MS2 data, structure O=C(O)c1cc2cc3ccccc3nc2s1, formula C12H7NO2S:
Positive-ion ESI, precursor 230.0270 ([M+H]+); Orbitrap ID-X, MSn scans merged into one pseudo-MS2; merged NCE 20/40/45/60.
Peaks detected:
STRONG: 186.0372, 230.0271, 115.0542
MEDIUM: 142.0651, 202.0321, 140.0494, 185.0294, 89.0385
WEAK: 65.0385, 63.0229, 154.0650, 152.0494
